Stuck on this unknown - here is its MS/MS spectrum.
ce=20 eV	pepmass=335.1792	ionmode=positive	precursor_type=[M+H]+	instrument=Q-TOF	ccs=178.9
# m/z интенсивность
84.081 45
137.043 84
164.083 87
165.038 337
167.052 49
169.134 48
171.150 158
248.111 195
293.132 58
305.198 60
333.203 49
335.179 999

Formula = C18H26N2O2S
Smiles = Cc1ccc(C2CC2C(=O)N2CC(C)C(N3CCOCC3)C2)s1
